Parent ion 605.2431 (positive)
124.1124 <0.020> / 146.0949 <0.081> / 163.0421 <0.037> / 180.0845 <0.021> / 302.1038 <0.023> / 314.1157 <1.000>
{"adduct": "[2M+Na]+", "formula": "C16H18FNO3", "fragments": "146.0949 C8H13NNa+", "rdbe": "8", "smiles": "O=C(O)C1CC2CCCCC2N1C(=O)c1cccc(F)c1", "instrument": "Bruker timsTOF Pro 2", "collision_energy": "60 eV", "ccs": "245.7"}
